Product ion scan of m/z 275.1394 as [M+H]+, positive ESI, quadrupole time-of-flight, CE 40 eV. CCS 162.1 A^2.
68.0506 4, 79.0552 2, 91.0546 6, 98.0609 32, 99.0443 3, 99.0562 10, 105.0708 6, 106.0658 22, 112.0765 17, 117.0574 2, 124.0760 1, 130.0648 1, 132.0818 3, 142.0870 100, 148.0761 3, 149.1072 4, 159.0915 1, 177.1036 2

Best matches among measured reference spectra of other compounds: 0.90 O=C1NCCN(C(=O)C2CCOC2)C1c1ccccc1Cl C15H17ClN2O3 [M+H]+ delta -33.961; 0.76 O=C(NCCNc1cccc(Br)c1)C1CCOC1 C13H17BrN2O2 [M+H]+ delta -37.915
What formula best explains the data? C15H18N2O3
Assigned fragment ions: 149.1072 C9H13N2+, 142.0870 C7H12NO2+, 112.0765 C6H10NO+, 106.0658 C7H8N+, 99.0562 C4H7N2O+, 98.0609 C5H8NO+, 91.0546 C7H7+, 68.0506 C4H6N+
Which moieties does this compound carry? amide, lactam, benzene ring, piperazine
Proposed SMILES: c1(C2C(=O)NCCN2C(=O)C2CCOC2)ccccc1
